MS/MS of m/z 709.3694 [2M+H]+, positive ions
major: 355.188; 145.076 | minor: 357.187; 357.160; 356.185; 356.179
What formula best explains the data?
C18H22N6O2
Identify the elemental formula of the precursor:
C36H45N12O4+
Annotate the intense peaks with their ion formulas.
355.188 C18H23N6O2+, 145.076 C9H9N2+
SMILES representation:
CC(=O)NC1(c2nc(C)no2)CCN(Cc2ccc3c(c2)ncn3C)C1
MS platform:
Bruker timsTOF Pro 2
Which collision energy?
40 eV
CCS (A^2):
253.1
